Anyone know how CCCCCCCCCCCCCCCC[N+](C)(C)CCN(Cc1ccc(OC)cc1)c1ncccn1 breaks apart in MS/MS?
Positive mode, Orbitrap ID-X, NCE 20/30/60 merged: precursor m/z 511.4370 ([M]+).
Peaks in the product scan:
strong: m/z 121.0647 [C8H9O+] / 242.1291 [C14H16N3O+]
